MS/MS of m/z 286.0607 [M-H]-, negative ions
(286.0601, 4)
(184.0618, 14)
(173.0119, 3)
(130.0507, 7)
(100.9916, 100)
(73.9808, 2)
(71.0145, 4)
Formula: C11H14ClN3O4
Precursor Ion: C11H13ClN3O4-
Fragments: 184.0618 C8H10NO4-; 130.0507 C5H8NO3-; 100.9916 C3H2ClN2-
Rdbe: 6
Groups: carboxylic acid, amide, morpholine, pyrazole, aryl chloride
Smiles: O=C(O)C1COCCN1C(=O)CCn1cc(Cl)cn1
Instrument: Bruker timsTOF Pro 2
Collision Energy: stepped 20/40/60 eV
Ccs: 162.1
